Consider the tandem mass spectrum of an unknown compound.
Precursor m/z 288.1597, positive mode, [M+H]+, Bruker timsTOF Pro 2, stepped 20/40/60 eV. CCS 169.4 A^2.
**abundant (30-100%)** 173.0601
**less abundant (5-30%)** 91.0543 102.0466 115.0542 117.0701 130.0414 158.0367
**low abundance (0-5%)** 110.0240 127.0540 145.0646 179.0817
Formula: C17H21NO3
Name: 2-ethyl-N-[(oxan-4-yl)methyl]-1-benzofuran-3-carboxamide
Smiles: O=C(NCC1CCOCC1)c1c(CC)oc2ccccc12
